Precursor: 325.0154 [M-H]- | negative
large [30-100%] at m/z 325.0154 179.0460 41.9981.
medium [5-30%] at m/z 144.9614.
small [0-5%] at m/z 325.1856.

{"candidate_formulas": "C14H12Cl2N2O3 (+0.5 ppm), C14H8F2O7 (-3.5 ppm), C18H8F2O2S (+4.2 ppm); 58 CHNOPSFCl formulas within 5 ppm", "formula": "C14H12Cl2N2O3", "diagnostic_ions": "41.9981 = cyanate", "smiles": "O=C(NCCNC(=O)c1ccc(Cl)cc1Cl)c1ccco1", "instrument": "Orbitrap ID-X", "collision_energy": "20% (normalized)"}
